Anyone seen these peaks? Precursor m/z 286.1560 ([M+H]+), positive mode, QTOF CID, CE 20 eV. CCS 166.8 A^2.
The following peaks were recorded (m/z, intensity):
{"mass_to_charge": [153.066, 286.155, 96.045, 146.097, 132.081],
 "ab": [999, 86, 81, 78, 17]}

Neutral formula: C16H19N3O2. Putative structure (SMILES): CC1CN(Cc2cn(C)c(=O)n(C)c2=O)c2ccccc21.
